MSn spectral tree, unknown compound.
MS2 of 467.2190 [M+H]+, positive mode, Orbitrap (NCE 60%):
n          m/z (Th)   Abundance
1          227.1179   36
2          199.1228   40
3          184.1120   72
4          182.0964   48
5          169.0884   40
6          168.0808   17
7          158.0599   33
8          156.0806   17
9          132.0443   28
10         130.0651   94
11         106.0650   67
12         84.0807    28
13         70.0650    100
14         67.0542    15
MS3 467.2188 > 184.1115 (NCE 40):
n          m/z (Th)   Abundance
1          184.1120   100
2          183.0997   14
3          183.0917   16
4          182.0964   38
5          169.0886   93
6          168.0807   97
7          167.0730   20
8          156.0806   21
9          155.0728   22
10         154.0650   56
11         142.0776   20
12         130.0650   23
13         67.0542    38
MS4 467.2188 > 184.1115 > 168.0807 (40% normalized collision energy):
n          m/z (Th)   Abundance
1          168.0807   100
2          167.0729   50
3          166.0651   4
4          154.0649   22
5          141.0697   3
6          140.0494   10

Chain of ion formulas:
C27H27N6O2+ -(C14H13N5O2)-> C13H14N+ -(CH4)-> C12H10N+
- Formula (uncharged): C27H26N6O2
- Canonical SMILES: O=C(Nc1cccc(Cn2nc3ccccn3c2=O)c1)N1CCCC(c2cc3ccccc3[nH]2)C1
